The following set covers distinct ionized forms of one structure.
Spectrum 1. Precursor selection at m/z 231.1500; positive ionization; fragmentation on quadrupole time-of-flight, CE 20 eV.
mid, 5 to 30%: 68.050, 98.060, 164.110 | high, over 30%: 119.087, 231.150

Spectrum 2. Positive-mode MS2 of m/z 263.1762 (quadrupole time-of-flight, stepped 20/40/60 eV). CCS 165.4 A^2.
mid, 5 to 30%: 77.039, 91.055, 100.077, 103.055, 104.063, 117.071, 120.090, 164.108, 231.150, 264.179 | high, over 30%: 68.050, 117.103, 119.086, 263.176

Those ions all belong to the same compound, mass 262.1689 from 231.1500 as [M+H-CH3OH]+; 262.1689 from 263.1762 as [M+H]+.
Question: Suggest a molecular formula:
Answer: C15H22N2O2
Question: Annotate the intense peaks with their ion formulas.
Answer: from the [M+H-CH3OH]+ precursor, 164.110 C10H14NO+; 119.087 C9H11+; 98.060 C5H8NO+; 68.050 C4H6N+
Question: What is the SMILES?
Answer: COC1CNCC1NC(=O)Cc1cc(C)ccc1C
